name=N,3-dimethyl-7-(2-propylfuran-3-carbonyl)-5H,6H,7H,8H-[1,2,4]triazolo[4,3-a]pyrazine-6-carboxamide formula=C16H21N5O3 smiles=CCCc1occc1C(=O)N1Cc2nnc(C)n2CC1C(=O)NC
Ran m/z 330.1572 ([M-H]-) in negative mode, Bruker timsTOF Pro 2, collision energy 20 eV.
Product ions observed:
mz,intensity,formula
235.109,999,C12H15N2O3-
163.062,141,C7H7N4O-
273.135,78,C14H17N4O2-
166.086,59,C9H12NO2-
330.158,53,C16H20N5O3-
178.088,52,C10H12NO2-
125.034,47,C5H5N2O2-
109.052,44,C4H5N4-
220.085,32,C9H10N5O2-
